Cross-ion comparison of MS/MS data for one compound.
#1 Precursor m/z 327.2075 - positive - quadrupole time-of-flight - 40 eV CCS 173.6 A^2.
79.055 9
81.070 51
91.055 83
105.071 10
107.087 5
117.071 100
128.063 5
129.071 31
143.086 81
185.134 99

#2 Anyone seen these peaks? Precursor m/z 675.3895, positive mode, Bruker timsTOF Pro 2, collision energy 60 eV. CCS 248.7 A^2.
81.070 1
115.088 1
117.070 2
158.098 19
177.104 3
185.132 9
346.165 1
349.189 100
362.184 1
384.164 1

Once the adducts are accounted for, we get 326.2002 from 327.2075 as [M+H]+, 326.2001 from 675.3895 as [2M+Na]+.
FORMULA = C20H26N2O2
FRAGMENTS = from the [2M+Na]+ precursor, 349.189 C20H26N2NaO2+, 185.132 C14H17+, 158.098 C11H12N+
SMILES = C1CC2CC1CC2(Cc1ccccc1)C(=O)N1CCC(C(N)=O)C1
